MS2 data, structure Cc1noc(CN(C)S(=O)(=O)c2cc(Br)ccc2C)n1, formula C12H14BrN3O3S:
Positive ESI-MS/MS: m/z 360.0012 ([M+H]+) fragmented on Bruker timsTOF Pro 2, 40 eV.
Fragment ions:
STRONG, over 30%: 168.9656 | MEDIUM, 5 to 30%: 196.9715, 232.9274 | WEAK, up to 5%: 89.0395, 90.0472, 275.9679
CCS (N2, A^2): 170.4
